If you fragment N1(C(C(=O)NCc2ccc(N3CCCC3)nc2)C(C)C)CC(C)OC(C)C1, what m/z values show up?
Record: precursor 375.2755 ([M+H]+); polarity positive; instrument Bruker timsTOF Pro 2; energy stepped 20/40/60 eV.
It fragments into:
High, >30%	161.1079 375.2757
Mid, 5-30%	133.0762 170.1544 204.1135 232.1806
Low, <5%	106.0656 162.0666 163.1205 176.1184 178.1345 188.1182 189.1262 273.1709
